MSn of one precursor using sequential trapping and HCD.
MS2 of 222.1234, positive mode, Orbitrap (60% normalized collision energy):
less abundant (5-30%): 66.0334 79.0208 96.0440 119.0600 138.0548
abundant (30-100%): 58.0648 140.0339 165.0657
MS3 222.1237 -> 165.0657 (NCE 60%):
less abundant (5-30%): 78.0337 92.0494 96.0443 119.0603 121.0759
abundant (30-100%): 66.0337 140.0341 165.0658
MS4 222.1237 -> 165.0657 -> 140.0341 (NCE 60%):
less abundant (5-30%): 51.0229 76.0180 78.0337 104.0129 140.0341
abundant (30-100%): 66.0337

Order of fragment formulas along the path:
C11H16N3O2+ -(C3H7N)-> C8H9N2O2+
- Ionization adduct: [M+H]+
- What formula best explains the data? C11H15N3O2
- Resolved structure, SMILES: CN1CCN(c2cc(C(=O)O)ccn2)CC1
